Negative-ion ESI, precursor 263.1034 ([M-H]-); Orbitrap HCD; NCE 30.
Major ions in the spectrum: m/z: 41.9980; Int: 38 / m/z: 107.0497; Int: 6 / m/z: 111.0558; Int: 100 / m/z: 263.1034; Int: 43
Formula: C13H16N2O4
Smiles: O=C(O)C1CN(C(=O)OCc2ccccc2)CCN1
